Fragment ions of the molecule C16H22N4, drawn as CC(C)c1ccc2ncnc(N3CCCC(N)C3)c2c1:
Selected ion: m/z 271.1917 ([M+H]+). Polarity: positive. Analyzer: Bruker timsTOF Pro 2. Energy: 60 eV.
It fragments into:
84.081 14
145.063 20
155.061 28
156.068 24
171.092 29
172.088 100
184.088 27
188.118 14
196.087 13
197.094 11
198.103 6
210.102 10
212.118 21
238.134 19
CCS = 166.0
